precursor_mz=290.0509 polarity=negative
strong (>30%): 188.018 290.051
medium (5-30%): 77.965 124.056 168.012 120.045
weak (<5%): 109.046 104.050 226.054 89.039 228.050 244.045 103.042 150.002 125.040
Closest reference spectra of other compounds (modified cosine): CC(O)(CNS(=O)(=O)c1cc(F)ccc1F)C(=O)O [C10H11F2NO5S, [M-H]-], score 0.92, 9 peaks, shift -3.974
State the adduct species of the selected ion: [M-H]-
Top-ranked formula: C11H14FNO5S
Which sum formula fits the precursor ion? C11H13FNO5S-
Can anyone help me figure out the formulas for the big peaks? 188.018 C7H7FNO2S-, 168.012 C7H6NO2S-, 77.965 NO2S-
Proposed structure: Cc1cccc(S(=O)(=O)NCC(C)(O)C(=O)O)c1F
Instrument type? Bruker timsTOF Pro 2
Energy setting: stepped 20/40/60 eV
